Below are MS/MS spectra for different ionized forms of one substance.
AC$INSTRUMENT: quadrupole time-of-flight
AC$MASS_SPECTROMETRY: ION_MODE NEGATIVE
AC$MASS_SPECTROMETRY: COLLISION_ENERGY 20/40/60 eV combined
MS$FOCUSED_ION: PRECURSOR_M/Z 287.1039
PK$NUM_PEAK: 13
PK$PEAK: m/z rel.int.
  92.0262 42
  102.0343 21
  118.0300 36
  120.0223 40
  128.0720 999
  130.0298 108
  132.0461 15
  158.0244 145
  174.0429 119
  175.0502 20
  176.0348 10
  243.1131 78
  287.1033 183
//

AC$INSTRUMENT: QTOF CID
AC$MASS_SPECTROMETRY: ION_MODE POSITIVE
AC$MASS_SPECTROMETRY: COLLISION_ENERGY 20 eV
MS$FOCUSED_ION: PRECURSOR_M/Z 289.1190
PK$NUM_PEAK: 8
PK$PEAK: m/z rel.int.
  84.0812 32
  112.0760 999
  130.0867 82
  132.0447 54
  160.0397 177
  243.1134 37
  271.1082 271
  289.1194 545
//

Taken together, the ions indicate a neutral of 288.1112 from 287.1039 as [M-H]-; 288.1117 from 289.1190 as [M+H]+.
1. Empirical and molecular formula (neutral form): C15H16N2O4
2. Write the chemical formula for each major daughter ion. from the [M+H]+ precursor, 271.1082 C15H15N2O3+, 160.0397 C9H6NO2+, 132.0447 C8H6NO+, 130.0867 C6H12NO2+, 112.0760 C6H10NO+
3. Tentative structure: O=C(O)C1CCCN(C(=O)Cc2noc3ccccc23)C1
